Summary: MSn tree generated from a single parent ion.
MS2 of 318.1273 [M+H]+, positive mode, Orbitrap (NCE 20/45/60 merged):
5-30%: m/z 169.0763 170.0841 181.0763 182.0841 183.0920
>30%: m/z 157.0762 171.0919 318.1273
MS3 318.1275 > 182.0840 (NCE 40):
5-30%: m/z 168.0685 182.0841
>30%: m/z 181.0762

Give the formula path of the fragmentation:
C16H20N3O2S+ -(C4H10NO2S)-> C12H10N2+
Question: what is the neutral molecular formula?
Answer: C16H19N3O2S
Question: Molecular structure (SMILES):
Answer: O=S(=O)(C1CC1)N1CCC(c2ccc3cccnc3n2)CC1
Question: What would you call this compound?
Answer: 2-[1-(cyclopropanesulfonyl)piperidin-4-yl]-1,8-naphthyridine
